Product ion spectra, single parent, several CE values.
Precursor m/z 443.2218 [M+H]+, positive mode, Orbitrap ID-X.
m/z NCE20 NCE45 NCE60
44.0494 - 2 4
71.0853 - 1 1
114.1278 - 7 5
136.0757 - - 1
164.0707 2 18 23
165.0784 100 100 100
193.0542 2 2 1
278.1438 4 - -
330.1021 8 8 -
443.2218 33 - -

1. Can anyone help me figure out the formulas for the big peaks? 165.0784 C9H11NO2+; 164.0707 C9H10NO2+
2. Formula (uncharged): C22H30N6O2S
3. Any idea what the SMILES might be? CC(C)(C)CNCCn1c(Sc2cc3c(cc2N(C)C)OCO3)nc2c(N)nccc21
